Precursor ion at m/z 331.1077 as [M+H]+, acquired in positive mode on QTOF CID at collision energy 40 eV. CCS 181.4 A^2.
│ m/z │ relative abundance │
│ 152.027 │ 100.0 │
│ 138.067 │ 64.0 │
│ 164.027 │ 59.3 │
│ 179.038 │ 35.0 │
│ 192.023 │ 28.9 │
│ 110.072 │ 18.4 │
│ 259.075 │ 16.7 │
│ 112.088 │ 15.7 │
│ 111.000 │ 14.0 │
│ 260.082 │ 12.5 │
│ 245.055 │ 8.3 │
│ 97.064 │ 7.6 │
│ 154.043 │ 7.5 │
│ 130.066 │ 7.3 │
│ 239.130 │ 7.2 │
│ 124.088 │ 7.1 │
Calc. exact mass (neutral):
330.0996
Determine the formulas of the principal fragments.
138.067 C6H8N3O+; 112.088 C5H10N3+; 111.000 C6H4Cl+; 110.072 C5H8N3+
Formula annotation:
C15H15ClN6O
Ring/double-bond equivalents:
11
Can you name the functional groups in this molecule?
amide; benzene ring; pyrazole; aryl chloride
Structure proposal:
Cc1cc(NC(=O)c2nnn(-c3ccccc3Cl)c2C)n(C)n1
